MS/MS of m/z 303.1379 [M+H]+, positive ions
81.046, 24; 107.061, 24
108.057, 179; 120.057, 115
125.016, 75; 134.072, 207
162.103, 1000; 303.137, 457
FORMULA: C16H19ClN4
SMILES: Clc1ccccc1CNC1CCCN(c2cccnn2)C1
INSTRUMENT: Bruker timsTOF Pro 2
COLLISION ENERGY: stepped 20/40/60 eV
CCS: 166.0
